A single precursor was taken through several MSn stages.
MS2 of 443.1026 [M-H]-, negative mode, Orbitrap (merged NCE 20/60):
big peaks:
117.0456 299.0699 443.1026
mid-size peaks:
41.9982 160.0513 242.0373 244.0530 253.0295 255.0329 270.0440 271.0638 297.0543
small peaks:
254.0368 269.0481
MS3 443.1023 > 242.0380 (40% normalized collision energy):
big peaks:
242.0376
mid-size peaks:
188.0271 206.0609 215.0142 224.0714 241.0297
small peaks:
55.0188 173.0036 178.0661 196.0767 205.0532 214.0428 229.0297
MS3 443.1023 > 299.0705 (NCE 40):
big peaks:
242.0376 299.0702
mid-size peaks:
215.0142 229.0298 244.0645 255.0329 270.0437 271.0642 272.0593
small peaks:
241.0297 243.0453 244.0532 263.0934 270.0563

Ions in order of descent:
C23H16ClN6O2- -(C8H4N2O)-> C15H12ClN4O-
Q: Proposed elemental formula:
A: C23H17ClN6O2
Q: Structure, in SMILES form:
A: O=C(c1ccc2nc[nH]c2c1)N1CCc2c(nc3cc(-c4ccccc4Cl)[nH]n3c2=O)C1
